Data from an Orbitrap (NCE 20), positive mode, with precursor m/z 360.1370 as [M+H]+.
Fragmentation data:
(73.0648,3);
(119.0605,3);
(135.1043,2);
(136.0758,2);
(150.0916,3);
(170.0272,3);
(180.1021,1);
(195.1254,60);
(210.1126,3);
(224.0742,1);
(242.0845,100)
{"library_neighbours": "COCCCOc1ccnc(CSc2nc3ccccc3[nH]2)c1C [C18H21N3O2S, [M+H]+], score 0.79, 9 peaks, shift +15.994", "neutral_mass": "359.1304", "formula": "C18H21N3O3S", "fragments": "242.0845 C11H16NO3S+, 195.1254 C11H17NO2+, 150.0916 C9H12NO+, 119.0605 C7H7N2+, 73.0648 C4H9O+", "class": "Sulfinylbenzimidazoles", "smiles": "COCCCOc1ccnc(C[S+]([O-])c2nc3ccccc3[nH]2)c1C", "name": "Rabeprazole"}
